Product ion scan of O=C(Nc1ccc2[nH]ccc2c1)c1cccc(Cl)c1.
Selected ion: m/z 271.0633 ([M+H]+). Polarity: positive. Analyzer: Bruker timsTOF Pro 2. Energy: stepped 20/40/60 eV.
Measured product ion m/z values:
m/z 74.0154 6, 75.0234 20, 89.0390 3, 104.0501 3, 111.0002 100, 116.0499 8, 131.0612 14, 134.0608 17, 138.9953 89, 253.0530 8, 271.0641 81.
